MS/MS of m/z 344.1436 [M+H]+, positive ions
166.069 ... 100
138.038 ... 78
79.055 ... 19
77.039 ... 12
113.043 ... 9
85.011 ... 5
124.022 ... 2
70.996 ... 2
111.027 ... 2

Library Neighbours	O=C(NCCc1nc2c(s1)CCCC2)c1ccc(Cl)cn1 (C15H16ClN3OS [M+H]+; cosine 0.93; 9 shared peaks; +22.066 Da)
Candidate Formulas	C15H19F6NO (-2.2 ppm), C18H21N3O2S (+2.6 ppm), C14H21N3O7 (-4.7 ppm); 60 CHNOPSFCl formulas within 10 ppm
Formula	C18H21N3O2S
Diagnostic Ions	77.039 = phenyl
Smiles	Cc1ccc(NC(=O)C(=O)NC(C)c2nc3c(s2)CCCC3)cc1
Instrument	Bruker timsTOF Pro 2
Collision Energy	60 eV
Ccs	188.8
